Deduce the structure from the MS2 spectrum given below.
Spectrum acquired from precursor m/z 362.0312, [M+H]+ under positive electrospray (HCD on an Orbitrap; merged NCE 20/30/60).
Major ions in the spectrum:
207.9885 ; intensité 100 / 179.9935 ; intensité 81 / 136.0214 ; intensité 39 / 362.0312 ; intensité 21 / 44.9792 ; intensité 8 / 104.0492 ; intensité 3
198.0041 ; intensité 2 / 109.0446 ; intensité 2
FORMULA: C17H12FNO3S2
SMILES: O=C(CSc1nc2ccccc2s1)OCC(=O)c1ccc(F)cc1
